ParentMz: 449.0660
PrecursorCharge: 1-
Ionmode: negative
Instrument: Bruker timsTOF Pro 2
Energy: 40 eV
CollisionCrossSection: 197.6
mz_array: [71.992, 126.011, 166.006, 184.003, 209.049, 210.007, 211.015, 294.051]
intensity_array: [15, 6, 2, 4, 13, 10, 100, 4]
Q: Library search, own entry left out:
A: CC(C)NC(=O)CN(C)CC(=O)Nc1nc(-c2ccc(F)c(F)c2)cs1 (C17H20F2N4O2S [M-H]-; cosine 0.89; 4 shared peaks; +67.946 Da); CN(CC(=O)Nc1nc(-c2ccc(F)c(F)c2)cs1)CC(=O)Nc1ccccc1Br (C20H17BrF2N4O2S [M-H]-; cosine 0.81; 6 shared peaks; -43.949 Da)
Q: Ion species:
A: [M-H]-
Q: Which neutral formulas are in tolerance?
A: C20H17ClF2N4O2S (+0.9 ppm), C17H21ClF2N4O2S2 (-6.6 ppm), C19H19ClN4O5S (-7.1 ppm), C18H19ClN6O2S2 (+7.4 ppm), C13H20Cl2N10S2 (+9.3 ppm); 390 CHNOPSFCl formulas within 10 ppm
Q: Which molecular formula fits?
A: C20H17ClF2N4O2S
Q: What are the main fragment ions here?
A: 211.015 C9H5F2N2S-, 209.049 C10H10ClN2O-
Q: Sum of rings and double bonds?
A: 13
Q: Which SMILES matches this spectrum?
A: CN(CC(=O)Nc1nc(-c2ccc(F)c(F)c2)cs1)CC(=O)Nc1ccccc1Cl
